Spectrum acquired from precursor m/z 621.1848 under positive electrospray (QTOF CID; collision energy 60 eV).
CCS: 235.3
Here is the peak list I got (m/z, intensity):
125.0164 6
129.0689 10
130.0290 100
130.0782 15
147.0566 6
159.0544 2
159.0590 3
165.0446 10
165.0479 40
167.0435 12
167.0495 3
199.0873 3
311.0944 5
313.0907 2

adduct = [2M+H]+
formula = C18H15ClN2O
precursor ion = C36H31Cl2N4O2+
diagnostic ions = 125.0164 = chlorobenzyl
rdbe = 12
groups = amide, nitrile, benzene ring, pyrrolidine, aryl chloride
smiles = N#Cc1cccc(C(=O)N2CCCC2c2ccc(Cl)cc2)c1
